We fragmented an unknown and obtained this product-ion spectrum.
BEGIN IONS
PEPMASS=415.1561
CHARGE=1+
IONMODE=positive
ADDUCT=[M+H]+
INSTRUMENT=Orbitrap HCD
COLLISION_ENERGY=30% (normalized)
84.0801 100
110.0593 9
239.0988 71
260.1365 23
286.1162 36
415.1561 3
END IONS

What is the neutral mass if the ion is [M+H]+? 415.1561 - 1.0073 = 414.1488 Da.
Mass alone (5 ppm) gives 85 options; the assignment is C19H19F5N4O, error +2.2 ppm, RDBE 10.
Peak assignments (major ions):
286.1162 C13H15F3N3O+, loss of C6H5F2N
260.1365 C12H17F3N3+, loss of C7H3F2NO
239.0988 C12H13F2N2O+, loss of C7H7F3N2
84.0801 C5H10N+, loss of C14H10F5N3O; tetrahydropyridinium (piperidine type)
Portions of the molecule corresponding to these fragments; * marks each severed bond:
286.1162 *C(=O)N1CCCC(N(C)c2ncccc2C(F)(F)F)C1
260.1365 *N1CCCC(N(C)c2ncccc2C(F)(F)F)C1
239.0988 *C1CCCN(C(=O)Nc2c(F)cccc2F)C1
84.0801 *C1CCCN(*)C1
The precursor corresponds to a C19H19F5N4O species with structure CN(c1ncccc1C(F)(F)F)C1CCCN(C(=O)Nc2c(F)cccc2F)C1.
